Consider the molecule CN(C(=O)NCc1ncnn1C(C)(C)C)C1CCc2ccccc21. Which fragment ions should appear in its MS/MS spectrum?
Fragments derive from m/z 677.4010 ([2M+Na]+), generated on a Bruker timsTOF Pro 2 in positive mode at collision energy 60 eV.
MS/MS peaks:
m/z:
350.1953 294.1339 203.0915 170.0941 147.0278
Intensity:
58.0 100.0 9.5 3.5 5.6
assignment:
[C18H25N5NaO+] [C16H16N5O+] [C8H12N4NaO+] [C10H13NNa+] [C4H4N4NaO+]
